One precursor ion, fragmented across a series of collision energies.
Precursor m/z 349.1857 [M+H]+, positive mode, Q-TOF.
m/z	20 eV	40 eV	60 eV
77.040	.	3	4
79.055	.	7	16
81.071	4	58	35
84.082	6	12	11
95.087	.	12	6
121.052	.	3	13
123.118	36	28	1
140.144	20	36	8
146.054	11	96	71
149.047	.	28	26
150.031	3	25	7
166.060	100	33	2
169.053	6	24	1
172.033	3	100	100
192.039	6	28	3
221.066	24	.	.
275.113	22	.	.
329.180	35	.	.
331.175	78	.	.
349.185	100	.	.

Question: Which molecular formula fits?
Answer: C15H23F3N4O2
Question: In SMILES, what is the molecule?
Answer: CC(C)CC1(CO)CCCN1C(=O)Nc1cn(C)nc1C(F)(F)F
